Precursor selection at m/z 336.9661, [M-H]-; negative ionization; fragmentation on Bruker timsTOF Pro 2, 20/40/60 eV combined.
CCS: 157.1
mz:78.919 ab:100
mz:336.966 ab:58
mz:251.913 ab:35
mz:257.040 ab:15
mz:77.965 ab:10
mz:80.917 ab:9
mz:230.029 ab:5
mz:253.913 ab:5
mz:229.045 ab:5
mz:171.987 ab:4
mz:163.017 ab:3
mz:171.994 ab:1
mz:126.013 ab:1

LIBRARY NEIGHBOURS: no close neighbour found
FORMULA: C10H12BrFN2O3S
PRECURSOR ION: C10H11BrFN2O3S-
NEUTRAL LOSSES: BrH (hydrogen bromide) to 257.040
RDBE: 5
SMILES: CC(C)(NS(=O)(=O)c1ccc(F)cc1Br)C(N)=O
NAME: 2-(2-bromo-4-fluorobenzenesulfonamido)-2-methylpropanamide
